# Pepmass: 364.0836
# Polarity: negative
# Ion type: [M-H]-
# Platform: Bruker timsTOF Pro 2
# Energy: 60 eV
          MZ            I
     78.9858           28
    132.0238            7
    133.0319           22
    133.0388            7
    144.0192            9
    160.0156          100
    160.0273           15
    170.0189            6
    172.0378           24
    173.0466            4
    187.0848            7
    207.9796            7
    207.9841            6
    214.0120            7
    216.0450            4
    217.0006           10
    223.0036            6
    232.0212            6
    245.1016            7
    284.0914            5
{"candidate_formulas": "C15H18F3NO4S (0.0 ppm), C10H13F6N5O3 (-3.8 ppm), C8H15F4N7O3S (+4.3 ppm); 117 CHNOPSFCl formulas within 10 ppm", "formula": "C15H18F3NO4S", "precursor_ion": "C15H17F3NO4S-", "fragments": "284.0914 C14H13F3NO2-, 172.0378 C8H5F3N-, 160.0156 C7H6F2S-, 144.0192 C7H3F3-, 78.9858 CH3O2S-", "smiles": "CS(=O)(=O)c1cc(CNC(=O)C2CCOCC2)cc(C(F)(F)F)c1", "name": "N-{[3-methanesulfonyl-5-(trifluoromethyl)phenyl]methyl}oxane-4-carboxamide"}
